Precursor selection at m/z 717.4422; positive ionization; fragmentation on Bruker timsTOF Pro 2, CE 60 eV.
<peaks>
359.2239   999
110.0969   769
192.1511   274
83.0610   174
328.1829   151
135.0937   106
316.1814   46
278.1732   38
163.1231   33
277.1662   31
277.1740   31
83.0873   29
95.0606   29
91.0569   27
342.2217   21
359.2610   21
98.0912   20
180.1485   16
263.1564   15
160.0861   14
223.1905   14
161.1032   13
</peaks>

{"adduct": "[2M+H]+", "formula": "C20H27FN4O", "precursor_ion": "C40H55F2N8O2+", "fragments": "359.2239 C20H28FN4O+, 316.1814 C18H23FN3O+, 163.1231 C10H15N2+, 110.0969 C7H12N+, 83.0610 C4H7N2+", "rdbe": "9", "smiles": "CN(CC1CCCN(C)C1c1cncn1C)C(=O)Cc1cccc(F)c1", "name": "2-(3-fluorophenyl)-N-methyl-N-{[(2R,3S)-1-methyl-2-(1-methyl-1H-imidazol-5-yl)piperidin-3-yl]methyl}acetamide"}
